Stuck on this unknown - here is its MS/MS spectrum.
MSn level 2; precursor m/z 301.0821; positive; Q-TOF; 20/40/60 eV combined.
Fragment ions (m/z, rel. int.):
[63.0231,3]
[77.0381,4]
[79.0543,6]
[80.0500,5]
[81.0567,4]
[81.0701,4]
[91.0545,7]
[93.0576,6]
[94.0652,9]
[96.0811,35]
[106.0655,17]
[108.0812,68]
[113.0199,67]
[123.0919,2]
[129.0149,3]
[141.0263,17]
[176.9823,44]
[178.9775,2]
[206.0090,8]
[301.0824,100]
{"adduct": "[M+H]+", "formula": "C13H14F2N2O2S", "smiles": "N#CCCN(CC1CC1)S(=O)(=O)c1cccc(F)c1F"}
